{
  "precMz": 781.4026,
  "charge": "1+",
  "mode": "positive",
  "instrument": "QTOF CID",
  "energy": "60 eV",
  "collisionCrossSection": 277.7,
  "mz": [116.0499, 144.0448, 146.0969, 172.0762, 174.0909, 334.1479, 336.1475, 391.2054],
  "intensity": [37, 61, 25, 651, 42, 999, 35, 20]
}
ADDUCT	[2M+H]+
NEUTRAL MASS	390.1977
FORMULA	C21H30N2O3S
PRECURSOR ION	C42H61N4O6S2+
SMILES	O=C(NC1CC1)c1ccc(CN(C2CC2)S(=O)(=O)CC2CCCCC2)cc1
